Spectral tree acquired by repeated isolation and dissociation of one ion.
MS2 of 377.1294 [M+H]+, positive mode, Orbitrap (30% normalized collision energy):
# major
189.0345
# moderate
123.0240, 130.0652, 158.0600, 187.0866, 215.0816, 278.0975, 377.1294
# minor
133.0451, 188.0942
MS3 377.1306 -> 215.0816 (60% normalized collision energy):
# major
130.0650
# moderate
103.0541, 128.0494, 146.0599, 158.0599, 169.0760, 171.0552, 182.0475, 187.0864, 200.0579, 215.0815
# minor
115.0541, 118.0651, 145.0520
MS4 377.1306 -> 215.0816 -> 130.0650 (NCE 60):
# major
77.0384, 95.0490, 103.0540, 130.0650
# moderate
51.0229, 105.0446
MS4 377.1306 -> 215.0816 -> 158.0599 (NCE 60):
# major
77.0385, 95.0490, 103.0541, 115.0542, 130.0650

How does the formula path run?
C22H18FN2O3+ -(C10H7FO)-> C12H11N2O2+ -(C3H3NO2)-> C9H8N+
C22H18FN2O3+ -(C10H7FO)-> C12H11N2O2+ -(C2H3NO)-> C10H8NO+
Which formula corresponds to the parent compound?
C22H17FN2O3
Give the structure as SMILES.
CN(Cc1cc(=O)[nH]c2ccccc12)C(=O)c1ccc(-c2ccc(F)cc2)o1
